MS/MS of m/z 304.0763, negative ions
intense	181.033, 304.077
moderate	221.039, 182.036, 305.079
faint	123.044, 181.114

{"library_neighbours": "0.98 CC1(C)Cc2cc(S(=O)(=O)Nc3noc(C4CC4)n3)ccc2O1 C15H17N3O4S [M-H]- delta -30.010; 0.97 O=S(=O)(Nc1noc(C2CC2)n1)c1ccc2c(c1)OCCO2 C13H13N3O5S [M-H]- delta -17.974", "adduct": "[M-H]-", "neutral_mass": "305.0834", "formula": "C14H15N3O3S", "fragments": "181.033 C9H9O2S-", "smiles": "O=S(=O)(Nc1noc(C2CC2)n1)c1ccc2c(c1)CCC2", "instrument": "Bruker timsTOF Pro 2", "collision_energy": "20 eV", "ccs": "174.7"}
